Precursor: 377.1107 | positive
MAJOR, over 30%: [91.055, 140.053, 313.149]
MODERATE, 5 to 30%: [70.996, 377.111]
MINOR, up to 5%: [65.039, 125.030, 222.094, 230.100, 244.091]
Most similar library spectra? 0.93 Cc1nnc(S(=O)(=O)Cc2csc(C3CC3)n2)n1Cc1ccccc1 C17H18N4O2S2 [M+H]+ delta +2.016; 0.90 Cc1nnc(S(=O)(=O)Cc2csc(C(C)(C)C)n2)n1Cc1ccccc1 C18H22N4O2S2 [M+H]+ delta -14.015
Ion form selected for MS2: [M+H]+
Mass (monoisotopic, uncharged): 376.1028
Candidate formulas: C17H20N4O2S2 (+1.7 ppm), C19H18F2N2O2S (-6.1 ppm), C13H16N10S2 (+8.9 ppm), C12H18ClFN8OS (+9.9 ppm); 145 CHNOPSFCl formulas within 10 ppm
Proposed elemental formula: C17H20N4O2S2
Assigned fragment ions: 140.053 C7H10NS+, 91.055 C7H7+
RDB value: 10
Resolved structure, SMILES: CCCc1nc(CS(=O)(=O)c2nnc(C)n2Cc2ccccc2)cs1
Which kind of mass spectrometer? Bruker timsTOF Pro 2
Which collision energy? stepped 20/40/60 eV
Collision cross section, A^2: 185.1
